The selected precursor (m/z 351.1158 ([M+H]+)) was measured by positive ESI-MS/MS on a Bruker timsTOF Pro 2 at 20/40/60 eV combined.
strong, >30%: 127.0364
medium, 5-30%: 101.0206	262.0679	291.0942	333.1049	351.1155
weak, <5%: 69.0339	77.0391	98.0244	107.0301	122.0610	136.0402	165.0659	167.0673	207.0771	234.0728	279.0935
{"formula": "C17H16F2N2O4", "smiles": "O=C(O)CCN(Cc1cccc(F)c1F)C(=O)c1cc(C2CC2)on1"}
